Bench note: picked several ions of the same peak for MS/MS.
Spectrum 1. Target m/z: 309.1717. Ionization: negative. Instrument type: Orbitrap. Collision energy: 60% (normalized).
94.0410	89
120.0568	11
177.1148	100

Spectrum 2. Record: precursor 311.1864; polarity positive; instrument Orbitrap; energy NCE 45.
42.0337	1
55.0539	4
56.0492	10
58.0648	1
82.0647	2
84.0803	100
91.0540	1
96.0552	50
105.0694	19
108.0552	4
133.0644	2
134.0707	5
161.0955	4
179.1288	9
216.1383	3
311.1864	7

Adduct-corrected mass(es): 310.1790 from 309.1717 as [M-H]-; 310.1791 from 311.1864 as [M+H]+.
FORMULA: C18H22N4O
FRAGMENTS: from the [M-H]- precursor, 177.1148 C9H13N4-; 120.0568 C6H6N3-; 94.0410 C4H4N3-
SMILES: O=C(CCc1ccccc1)N1CCC(Nc2ccncn2)CC1
